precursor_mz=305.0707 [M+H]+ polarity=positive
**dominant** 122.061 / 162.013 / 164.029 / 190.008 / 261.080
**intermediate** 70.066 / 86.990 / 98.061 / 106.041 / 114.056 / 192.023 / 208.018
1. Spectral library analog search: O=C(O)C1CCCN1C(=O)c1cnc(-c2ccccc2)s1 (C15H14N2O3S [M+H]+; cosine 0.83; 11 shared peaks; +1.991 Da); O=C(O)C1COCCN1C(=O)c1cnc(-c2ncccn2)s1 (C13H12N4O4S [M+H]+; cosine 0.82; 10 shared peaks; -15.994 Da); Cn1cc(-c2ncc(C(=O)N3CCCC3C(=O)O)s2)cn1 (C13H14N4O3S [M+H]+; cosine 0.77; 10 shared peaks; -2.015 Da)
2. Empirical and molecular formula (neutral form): C13H12N4O3S
3. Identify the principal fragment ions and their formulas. 261.080 C12H13N4OS+; 190.008 C8H4N3OS+; 164.029 C7H6N3S+; 162.013 C7H4N3S+; 70.066 C4H8N+
4. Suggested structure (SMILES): OC(=O)C1CCCN1C(=O)c1cnc(-c2ncccn2)s1
5. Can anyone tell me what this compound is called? 1-[2-(pyrimidin-2-yl)-1,3-thiazole-5-carbonyl]pyrrolidine-2-carboxylic acid
6. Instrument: Bruker timsTOF Pro 2
7. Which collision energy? 40 eV
8. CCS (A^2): 165.7
